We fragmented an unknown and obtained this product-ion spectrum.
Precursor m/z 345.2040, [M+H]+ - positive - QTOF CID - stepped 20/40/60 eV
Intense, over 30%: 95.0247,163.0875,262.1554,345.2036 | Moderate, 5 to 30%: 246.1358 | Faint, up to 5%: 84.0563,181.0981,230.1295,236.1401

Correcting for [M+H]+, the parent compound comes out at 345.2040 - 1.0073 = 344.1967 Da.
Accurate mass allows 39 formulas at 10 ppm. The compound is C17H24N6O2 (+1.9 ppm, 9 rings plus double bonds).
Reading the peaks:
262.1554 C14H20N3O2+, loss of C3H5N3
163.0875 C9H11N2O+, loss of C8H14N4O
95.0247 C4H3N2O+, loss of C13H22N4O
Pretty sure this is COC1CC(c2nncn2C)N(C(=O)c2ccn(C3CCCC3)n2)C1 - formula checks out as C17H24N6O2.
